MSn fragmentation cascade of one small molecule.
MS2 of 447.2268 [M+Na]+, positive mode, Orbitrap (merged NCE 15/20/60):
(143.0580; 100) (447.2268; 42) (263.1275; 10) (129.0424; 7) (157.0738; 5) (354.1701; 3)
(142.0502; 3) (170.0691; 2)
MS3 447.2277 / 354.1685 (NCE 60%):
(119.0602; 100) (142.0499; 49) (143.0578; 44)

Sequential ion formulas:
C26H28N6Na+, minus C6H7N gives C20H21N5Na+
FORMULA	C26H28N6
CLASS	Pyridines and derivatives / 2-pyridylmethylamines
SMILES	c1ccc(CN(CCN(Cc2ccccn2)Cc2ccccn2)Cc2ccccn2)nc1
NAME	TPEN
